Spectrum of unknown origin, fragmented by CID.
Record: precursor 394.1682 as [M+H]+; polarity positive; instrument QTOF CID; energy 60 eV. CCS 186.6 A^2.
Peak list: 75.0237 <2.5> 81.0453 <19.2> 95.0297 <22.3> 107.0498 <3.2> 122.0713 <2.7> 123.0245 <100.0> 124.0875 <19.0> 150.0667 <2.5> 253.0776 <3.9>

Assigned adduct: [M+H]+. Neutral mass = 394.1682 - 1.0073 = 393.1609 Da.
We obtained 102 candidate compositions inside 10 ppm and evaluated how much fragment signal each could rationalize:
C13H22ClF2N9O +1.4 ppm, 100%
C12H22F2N9O2P +1.8 ppm, 100%
C21H20FN5O2 +2.1 ppm, 100%
Fragment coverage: C21H20FN5O2 equals C13H22ClF2N9O. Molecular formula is C21H20FN5O2 (+2.1 ppm, RDBE 14).
Assigned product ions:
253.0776 C15H10FN2O+, loss of C6H11N3O
123.0245 C7H4FO+, loss of C14H17N5O
95.0297 C6H4F+, loss of C15H17N5O2
Putative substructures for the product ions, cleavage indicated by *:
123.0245 *C(=O)c1ccc(F)cc1
95.0297 *c1ccc(F)cc1
Best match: O=C(Nc1ccc(CNC(=O)N2CCn3cncc3C2)cc1)c1ccc(F)cc1 [C21H20FN5O2]
